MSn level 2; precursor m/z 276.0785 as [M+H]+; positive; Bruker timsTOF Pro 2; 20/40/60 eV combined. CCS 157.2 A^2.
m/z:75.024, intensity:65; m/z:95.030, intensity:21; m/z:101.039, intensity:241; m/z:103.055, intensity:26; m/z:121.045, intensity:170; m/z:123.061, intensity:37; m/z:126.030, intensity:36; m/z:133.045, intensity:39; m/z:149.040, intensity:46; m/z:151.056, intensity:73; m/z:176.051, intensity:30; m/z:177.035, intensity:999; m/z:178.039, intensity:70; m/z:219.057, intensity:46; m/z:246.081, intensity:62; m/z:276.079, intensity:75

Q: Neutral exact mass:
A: 275.0706
Q: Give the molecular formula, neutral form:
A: C13H10FN3O3
Q: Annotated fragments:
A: 177.035 C10H6FO2+; 121.045 C8H6F+; 101.039 C8H5+
Q: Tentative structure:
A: Cc1nonc1NC(=O)c1oc2ccc(F)cc2c1C
Q: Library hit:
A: 5-fluoro-3-methyl-N-(4-methyl-1,2,5-oxadiazol-3-yl)-1-benzofuran-2-carboxamide
